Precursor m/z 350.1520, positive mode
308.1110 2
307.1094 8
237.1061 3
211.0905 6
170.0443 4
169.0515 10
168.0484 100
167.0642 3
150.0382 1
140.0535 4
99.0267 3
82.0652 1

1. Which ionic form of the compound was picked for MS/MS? [M+H]+
2. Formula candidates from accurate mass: C15H22F3N3OS (+3.3 ppm), C11H21FN7O3P (+5.6 ppm), C17H21ClFN5 (-6.4 ppm), C12H18F3N7O2 (-7.7 ppm); 63 CHNOPSFCl formulas within 10 ppm
3. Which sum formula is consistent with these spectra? C15H22F3N3OS
4. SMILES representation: CC(C)Cc1nc(C(=O)N2CCN(C(C)C(F)(F)F)CC2)cs1
5. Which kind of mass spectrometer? Bruker timsTOF Pro 2
6. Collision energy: 40 eV
7. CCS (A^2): 181.9
